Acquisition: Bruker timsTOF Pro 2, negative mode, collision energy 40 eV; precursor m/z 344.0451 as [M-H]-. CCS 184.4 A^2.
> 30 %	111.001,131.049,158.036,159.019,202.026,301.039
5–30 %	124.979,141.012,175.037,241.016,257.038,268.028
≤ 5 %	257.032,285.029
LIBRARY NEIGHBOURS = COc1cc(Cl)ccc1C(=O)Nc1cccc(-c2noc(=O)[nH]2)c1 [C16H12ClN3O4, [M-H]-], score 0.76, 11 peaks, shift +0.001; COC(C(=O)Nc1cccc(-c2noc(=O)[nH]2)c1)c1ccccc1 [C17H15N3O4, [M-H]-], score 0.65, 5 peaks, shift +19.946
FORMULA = C16H12ClN3O4
FRAGMENTS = 268.028 C14H7ClN3O-, 202.026 C9H4N3O3-, 159.019 C8H3N2O2-, 158.036 C8H4N3O-, 141.012 C7H6ClO-, 124.979 C6H2ClO-, 111.001 C6H4Cl-
GROUPS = amide, methoxy, benzene ring, aryl chloride
SMILES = COc1ccc(Cl)cc1C(=O)Nc1cccc(-c2noc(=O)[nH]2)c1
